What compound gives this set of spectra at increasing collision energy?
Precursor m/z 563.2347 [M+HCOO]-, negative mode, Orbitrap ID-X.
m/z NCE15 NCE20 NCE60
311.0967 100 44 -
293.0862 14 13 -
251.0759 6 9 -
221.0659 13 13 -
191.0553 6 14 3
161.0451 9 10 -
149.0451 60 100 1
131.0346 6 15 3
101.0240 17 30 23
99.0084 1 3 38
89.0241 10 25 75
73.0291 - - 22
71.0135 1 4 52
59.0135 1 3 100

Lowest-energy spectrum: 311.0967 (C11H19O10-) on top. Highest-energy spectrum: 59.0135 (C2H3O2-) on top.
Fragments: 311.0967 C11H19O10-, 293.0862 C11H17O9-, 221.0659 C8H13O7-, 191.0553 C7H11O6-, 149.0451 C5H9O5-, 131.0346 C5H7O4-, 101.0240 C4H5O3-, 99.0084 C4H3O3-
Formula: C24H38O12
Class: Terpene glycosides
Smiles: CC(=O)C=C=C1C(C)(C)CC(O)CC1(C)OC1OC(COC2OCC(O)(CO)C2O)C(O)C(O)C1O
